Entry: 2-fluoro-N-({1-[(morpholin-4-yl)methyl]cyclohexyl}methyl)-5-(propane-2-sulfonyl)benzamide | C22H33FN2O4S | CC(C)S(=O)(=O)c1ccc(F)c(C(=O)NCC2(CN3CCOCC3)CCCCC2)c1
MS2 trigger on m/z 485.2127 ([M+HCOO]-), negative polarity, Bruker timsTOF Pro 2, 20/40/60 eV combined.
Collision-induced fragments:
big peaks: m/z 201.039 / 439.208
mid-size peaks: m/z 107.018 / 110.017 / 157.985
